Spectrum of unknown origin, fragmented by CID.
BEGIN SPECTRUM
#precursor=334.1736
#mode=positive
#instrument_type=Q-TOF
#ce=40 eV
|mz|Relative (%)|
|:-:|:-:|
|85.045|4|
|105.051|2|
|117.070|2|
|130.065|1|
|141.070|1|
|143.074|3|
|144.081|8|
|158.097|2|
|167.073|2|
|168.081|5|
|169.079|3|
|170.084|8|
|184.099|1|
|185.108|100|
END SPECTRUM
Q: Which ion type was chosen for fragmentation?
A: [M+H]+
Q: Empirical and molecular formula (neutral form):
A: C18H21F2N3O
Q: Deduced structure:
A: Cc1cc(C)n(-c2ccccc2CNC(=O)C2CCC(F)(F)C2)n1
